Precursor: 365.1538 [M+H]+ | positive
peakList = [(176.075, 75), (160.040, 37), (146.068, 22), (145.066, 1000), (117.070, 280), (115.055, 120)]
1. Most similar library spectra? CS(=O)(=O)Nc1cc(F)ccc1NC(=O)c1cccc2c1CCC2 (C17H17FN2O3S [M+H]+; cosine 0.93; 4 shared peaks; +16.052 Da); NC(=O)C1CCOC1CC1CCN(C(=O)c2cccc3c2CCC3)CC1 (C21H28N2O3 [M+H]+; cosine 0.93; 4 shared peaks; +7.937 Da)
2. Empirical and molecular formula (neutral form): C18H24N2O4S
3. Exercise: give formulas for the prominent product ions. 176.075 C7H14NO2S+; 145.066 C10H9O+; 117.070 C9H9+; 115.055 C9H7+
4. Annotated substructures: amide; sulfonamide; benzene ring; piperidine; furan
5. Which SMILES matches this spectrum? CCS(=O)(=O)N1CCC(C(=O)NC(C)c2cc3ccccc3o2)CC1
6. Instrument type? Bruker timsTOF Pro 2
7. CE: 40 eV
8. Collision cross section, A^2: 274.8
